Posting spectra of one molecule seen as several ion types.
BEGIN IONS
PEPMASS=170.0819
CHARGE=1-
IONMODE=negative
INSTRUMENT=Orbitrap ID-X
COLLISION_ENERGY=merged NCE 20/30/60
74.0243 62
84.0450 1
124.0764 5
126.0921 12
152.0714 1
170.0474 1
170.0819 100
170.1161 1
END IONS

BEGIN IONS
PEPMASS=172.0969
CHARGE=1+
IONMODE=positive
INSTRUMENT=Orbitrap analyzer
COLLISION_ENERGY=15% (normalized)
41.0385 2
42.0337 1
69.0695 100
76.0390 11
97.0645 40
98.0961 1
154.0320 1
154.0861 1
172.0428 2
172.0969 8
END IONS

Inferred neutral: 171.0892 from 170.0819 as [M-H]-, 171.0896 from 172.0969 as [M+H]+
{"formula": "C8H13NO3", "fragments": "from the [M+H]+ precursor, 97.0645 C6H9O+; 76.0390 C2H6NO2+; 69.0695 C5H9+", "smiles": "O=C(O)CNC(=O)C1CCCC1"}
